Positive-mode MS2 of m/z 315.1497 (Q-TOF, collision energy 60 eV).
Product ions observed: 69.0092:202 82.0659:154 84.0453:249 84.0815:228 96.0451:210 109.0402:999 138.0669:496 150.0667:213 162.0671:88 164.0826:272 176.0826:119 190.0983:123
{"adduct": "[M+H]+", "neutral_mass": "314.1413", "precursor_ion": "C13H23N4O3S+", "fragments": "190.0983 C10H12N3O+, 176.0826 C9H10N3O+, 164.0826 C8H10N3O+, 150.0667 C7H8N3O+, 138.0669 C6H8N3O+, 109.0402 C5H5N2O+, 84.0815 C5H10N+, 82.0659 C5H8N+", "diagnostic_ions": "84.0815 = tetrahydropyridinium (piperidine type)", "formula": "C13H22N4O3S", "rdbe": "5", "groups": "aniline nitrogen; sulfonamide; piperidine; pyrimidine", "name": "N-methyl-N-[1-(4-methyl-6-oxo-1,6-dihydropyrimidin-2-yl)piperidin-4-yl]ethane-1-sulfonamide", "smiles": "CCS(=O)(=O)N(C)C1CCN(c2nc(C)cc(=O)[nH]2)CC1"}
